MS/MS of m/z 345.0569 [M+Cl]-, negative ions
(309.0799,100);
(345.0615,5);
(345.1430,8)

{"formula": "C18H15ClN2O", "smiles": "c12ccc(C)nc1cccc2NC(=O)Cc1ccc(Cl)cc1", "instrument": "Orbitrap ID-X", "collision_energy": "NCE 15%"}
